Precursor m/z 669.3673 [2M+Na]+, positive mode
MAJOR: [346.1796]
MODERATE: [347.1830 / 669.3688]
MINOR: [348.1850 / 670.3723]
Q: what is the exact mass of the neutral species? 323.1885. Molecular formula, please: C21H25NO2. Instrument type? Bruker timsTOF Pro 2. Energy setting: 20 eV. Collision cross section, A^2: 250.1.
